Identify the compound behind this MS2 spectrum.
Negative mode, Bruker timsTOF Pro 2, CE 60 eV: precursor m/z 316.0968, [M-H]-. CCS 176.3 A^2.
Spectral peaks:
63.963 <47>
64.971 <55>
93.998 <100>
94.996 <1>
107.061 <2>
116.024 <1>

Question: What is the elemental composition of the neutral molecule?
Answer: C12H19N3O5S
Question: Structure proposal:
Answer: CNS(=O)(=O)c1ccc(C(=O)NC(C)C(OC)OC)cn1
